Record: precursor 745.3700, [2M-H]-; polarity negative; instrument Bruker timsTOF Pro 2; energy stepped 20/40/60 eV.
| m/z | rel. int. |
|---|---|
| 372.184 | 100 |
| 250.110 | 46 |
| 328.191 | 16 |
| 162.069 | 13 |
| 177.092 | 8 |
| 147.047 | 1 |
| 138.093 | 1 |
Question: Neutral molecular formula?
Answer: C21H27NO5
Question: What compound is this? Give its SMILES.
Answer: COc1cc2c(cc1OC)C(CC(=O)O)N(C(=O)CC1C=CCCC1)CC2
